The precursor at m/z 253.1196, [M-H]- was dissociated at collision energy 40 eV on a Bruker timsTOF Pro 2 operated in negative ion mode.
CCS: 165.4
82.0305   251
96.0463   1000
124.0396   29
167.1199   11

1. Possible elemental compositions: C12H18N2O4 (+0.9 ppm), C9H19FN2O5 (-3.6 ppm), C10H23FN2S2 (-7.1 ppm); 15 CHNOPSFCl formulas within 10 ppm
2. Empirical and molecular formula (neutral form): C12H18N2O4
3. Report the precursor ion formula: C12H17N2O4-
4. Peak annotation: 96.0463 C5H6NO-; 82.0305 C4H4NO-
5. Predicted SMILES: Cc1nc(C)c(C(=O)NC(C(=O)O)C(C)(C)C)o1
6. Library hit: 2-[(2,4-dimethyl-1,3-oxazol-5-yl)formamido]-3,3-dimethylbutanoic acid
